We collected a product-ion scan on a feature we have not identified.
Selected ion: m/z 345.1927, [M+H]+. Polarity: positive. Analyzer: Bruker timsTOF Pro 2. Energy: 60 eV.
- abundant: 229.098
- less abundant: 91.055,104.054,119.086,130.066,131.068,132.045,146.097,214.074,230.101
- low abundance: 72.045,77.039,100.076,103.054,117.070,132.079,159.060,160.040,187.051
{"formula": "C18H24N4O3", "groups": "amide, phenol, benzene ring, pyrazole", "smiles": "CC(C)c1cccc(-n2cc(O)c(C(=O)NCCC(=O)N(C)C)n2)c1"}
